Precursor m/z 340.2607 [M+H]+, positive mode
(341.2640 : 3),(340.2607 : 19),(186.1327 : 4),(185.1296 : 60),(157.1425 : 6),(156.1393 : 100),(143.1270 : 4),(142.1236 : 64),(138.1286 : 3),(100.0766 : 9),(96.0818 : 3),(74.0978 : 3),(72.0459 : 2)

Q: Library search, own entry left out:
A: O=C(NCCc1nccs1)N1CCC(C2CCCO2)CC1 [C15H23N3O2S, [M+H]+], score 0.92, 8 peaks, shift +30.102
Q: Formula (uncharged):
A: C18H33N3O3
Q: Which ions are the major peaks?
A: 185.1296 C9H17N2O2+; 156.1393 C9H18NO+; 142.1236 C8H16NO+
Q: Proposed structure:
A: CCN(CC)C(=O)CCCNC(=O)N1CCCC2(CCCCO2)C1
Q: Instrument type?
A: Bruker timsTOF Pro 2
Q: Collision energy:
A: stepped 20/40/60 eV
Q: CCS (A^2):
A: 185.8
